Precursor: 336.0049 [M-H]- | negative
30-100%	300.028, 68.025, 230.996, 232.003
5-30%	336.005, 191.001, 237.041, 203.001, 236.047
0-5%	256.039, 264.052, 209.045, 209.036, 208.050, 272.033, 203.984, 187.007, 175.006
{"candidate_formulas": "C9H15ClF2NO4PS (+1.7 ppm), C15H7F3NO3P (+1.8 ppm), C9H14Cl2FNO7 (-2.8 ppm), C13H9Cl2N5O2 (-3.4 ppm); 51 CHNOPSFCl formulas within 5 ppm", "formula": "C13H9Cl2N5O2", "fragments": "300.028 C13H7ClN5O2-, 264.052 C13H6N5O2-, 256.039 C12H7ClN5-, 230.996 C11H4ClN2O2-, 203.001 C10H4ClN2O-, 68.025 C2H2N3-", "smiles": "c1(-c2c(Cl)cccc2Cl)noc(C)c1C(=O)Nn1cnnc1", "instrument": "Orbitrap ID-X", "collision_energy": "NCE 20"}
